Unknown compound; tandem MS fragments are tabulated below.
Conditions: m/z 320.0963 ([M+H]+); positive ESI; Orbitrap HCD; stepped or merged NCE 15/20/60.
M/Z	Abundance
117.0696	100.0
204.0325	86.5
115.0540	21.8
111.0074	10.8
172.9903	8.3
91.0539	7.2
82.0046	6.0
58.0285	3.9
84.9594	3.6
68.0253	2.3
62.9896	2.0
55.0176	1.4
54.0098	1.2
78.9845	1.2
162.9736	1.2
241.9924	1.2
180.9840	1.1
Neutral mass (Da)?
319.0878
Precursor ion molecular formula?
C16H18NO4S+
Determine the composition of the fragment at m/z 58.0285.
C2H4NO+
State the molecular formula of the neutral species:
C16H17NO4S
Top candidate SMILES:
c1(S(C)(=O)=O)ccc(C(=O)N(C)C2CCc3ccccc32)o1
